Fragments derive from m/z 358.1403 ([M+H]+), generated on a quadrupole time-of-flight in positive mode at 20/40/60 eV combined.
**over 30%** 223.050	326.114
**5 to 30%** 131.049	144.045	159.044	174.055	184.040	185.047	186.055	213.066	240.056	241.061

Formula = C18H19N3O5
Smiles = COCc1c(C(=O)NC2COCC2Oc2cn[nH]c2)oc2ccccc12
Name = 3-(methoxymethyl)-N-[(3S,4S)-4-(1H-pyrazol-4-yloxy)oxolan-3-yl]-1-benzofuran-2-carboxamide
